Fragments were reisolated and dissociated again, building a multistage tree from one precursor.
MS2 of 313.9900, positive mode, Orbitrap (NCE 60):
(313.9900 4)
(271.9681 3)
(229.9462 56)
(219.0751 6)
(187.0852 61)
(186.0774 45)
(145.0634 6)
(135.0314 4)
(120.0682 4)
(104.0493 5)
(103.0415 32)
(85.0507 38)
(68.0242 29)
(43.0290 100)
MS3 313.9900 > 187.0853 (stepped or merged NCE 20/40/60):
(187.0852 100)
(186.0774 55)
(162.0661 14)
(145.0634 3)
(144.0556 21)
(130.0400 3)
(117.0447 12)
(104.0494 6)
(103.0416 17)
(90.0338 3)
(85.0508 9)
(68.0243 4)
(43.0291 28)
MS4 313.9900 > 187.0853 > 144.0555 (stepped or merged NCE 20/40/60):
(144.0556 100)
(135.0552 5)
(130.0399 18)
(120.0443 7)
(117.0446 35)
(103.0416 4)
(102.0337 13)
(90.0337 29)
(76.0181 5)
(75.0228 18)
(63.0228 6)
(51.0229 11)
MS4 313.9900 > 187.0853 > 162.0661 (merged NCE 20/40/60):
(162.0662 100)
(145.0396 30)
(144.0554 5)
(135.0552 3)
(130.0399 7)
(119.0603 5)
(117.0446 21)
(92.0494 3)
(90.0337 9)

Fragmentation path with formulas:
C9H9IN5+ -(I)-> C9H9N5+ -(CH3N2)-> C8H6N3+
1. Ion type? [M+H]+
2. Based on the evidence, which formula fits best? C9H8IN5
3. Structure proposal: Nc1nc(N)nc(-c2ccc(I)cc2)n1
